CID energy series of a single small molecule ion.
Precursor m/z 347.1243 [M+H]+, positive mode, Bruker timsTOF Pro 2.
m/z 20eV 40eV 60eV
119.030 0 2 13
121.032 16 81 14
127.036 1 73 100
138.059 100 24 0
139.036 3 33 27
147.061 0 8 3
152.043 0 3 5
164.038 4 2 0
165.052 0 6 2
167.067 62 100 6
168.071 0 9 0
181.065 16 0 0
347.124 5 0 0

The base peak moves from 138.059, C4H12NO2S+, at the lowest energy to 127.036, C7H5F2+, at the highest.
Identify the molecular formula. C15H20F2N2O3S. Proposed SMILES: CS(=O)(=O)CCCNC(=O)NC1(c2ccc(F)cc2F)CCC1.
